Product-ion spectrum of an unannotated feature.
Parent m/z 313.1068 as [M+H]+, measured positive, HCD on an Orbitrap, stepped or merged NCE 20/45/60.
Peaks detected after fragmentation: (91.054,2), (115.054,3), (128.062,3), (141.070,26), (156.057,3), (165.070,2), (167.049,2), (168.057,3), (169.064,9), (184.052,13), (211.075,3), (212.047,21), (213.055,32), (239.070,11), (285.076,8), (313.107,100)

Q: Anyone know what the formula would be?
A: C18H16O5
Q: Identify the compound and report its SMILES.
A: CCOC(=O)C(C)Oc1ccc2c(c1)oc(=O)c1ccccc12
